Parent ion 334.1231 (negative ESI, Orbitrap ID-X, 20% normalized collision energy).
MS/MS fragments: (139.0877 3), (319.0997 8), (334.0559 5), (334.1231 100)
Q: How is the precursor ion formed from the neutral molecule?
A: [M-H]-
Q: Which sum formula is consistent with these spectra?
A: C16H21N3O3S
Q: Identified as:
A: N-[5-(3,4-dimethoxyphenyl)-1,3,4-thiadiazol-2-yl]-2-ethylbutanamide
Q: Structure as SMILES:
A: CCC(CC)C(=O)Nc1nnc(-c2ccc(OC)c(OC)c2)s1
